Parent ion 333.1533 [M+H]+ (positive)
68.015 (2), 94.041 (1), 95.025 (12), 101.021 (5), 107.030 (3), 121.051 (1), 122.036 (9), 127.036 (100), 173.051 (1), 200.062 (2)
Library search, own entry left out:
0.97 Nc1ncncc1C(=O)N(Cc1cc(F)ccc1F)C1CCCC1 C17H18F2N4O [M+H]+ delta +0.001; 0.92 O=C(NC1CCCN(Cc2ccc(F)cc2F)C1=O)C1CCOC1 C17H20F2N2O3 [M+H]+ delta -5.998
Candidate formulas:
C9H20ClF3N8 (+2.6 ppm), C17H18F2N4O (+3.5 ppm), C11H20N6O6 (+4.8 ppm); 49 CHNOPSFCl formulas within 10 ppm
Composition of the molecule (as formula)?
C17H18F2N4O
Which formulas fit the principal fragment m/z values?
127.036 C7H5F2+, 122.036 C5H4N3O+
Ring/double-bond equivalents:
10
Resolved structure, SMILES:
Nc1ncncc1C(=O)N(Cc1c(F)cccc1F)C1CCCC1
MS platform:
Bruker timsTOF Pro 2
Collision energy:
60 eV
CCS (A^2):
174.5
